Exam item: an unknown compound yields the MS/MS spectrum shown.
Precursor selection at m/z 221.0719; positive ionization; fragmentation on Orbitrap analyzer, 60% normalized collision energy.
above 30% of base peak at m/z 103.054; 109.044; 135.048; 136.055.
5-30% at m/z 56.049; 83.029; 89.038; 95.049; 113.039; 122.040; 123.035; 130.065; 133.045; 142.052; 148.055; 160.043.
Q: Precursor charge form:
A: [M+H]+
Q: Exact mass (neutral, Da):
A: 220.0648
Q: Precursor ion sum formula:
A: C11H10FN2O2+
Q: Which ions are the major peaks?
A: 160.043 C9H5FN2+; 142.052 C9H6N2+; 109.044 C7H6F+
Q: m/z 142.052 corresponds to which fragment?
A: C9H6N2+
Q: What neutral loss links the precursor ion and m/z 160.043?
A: C2H5O2
Q: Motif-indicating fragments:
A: 109.044 = fluorobenzyl
Q: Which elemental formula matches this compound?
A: C11H9FN2O2
Q: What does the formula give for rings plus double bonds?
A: 8
Q: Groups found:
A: carboxylic acid, benzene ring, pyrazole, aryl fluoride
Q: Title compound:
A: 1-(2-fluorophenyl)-5-methyl-1H-pyrazole-4-carboxylic acid
Q: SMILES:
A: Cc1c(C(=O)O)cnn1-c1ccccc1F
